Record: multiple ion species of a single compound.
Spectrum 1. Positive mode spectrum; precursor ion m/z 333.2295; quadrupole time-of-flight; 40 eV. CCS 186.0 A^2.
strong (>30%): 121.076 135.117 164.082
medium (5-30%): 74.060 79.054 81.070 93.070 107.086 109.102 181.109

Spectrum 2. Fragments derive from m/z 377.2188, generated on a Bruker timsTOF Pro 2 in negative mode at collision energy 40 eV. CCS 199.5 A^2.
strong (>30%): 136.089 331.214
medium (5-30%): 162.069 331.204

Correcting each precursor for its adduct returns 332.2222 from 333.2295 as [M+H]+, 332.2206 from 377.2188 as [M+HCOO]-.
Question: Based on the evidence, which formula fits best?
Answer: C18H28N4O2
Question: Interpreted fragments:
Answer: from the [M+H]+ precursor, 181.109 C8H13N4O+, 164.082 C8H10N3O+, 135.117 C10H15+, 121.076 C7H9N2+, 93.070 C7H9+
Question: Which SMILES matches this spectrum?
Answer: N(C(=O)NC1CCOC2(CCCCC2)C1)C1CCc2[nH]ncc2C1
